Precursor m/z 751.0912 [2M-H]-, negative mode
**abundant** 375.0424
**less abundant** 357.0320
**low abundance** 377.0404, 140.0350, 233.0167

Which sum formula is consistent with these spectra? C14H17ClN2O6S
Exercise: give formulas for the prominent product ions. 375.0424 C14H16ClN2O6S-
Give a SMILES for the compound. O=C(O)C1CCC(C(=O)NCCNS(=O)(=O)c2cccc(Cl)c2)O1
Which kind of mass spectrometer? Bruker timsTOF Pro 2
Energy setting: 40 eV
Collision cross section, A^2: 249.4
